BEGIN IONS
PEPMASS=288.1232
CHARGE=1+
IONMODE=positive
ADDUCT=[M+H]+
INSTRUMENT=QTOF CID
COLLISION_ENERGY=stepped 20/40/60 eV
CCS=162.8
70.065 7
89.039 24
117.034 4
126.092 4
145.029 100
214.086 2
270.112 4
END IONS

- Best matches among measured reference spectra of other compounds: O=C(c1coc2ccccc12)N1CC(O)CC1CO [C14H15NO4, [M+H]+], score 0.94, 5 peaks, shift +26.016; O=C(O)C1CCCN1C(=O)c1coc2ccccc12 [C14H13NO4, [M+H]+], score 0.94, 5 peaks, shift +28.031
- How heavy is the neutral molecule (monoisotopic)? 287.1158
- Formula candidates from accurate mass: C16H17NO4 (+0.6 ppm), C10H22ClNO6 (+8.2 ppm), C12H13N7O2 (+9.9 ppm); 30 CHNOPSFCl formulas within 10 ppm
- Neutral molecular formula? C16H17NO4
- Rings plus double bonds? 9
- Canonical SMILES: CC(CN(C(=O)c1coc2ccccc12)C1CC1)C(=O)O
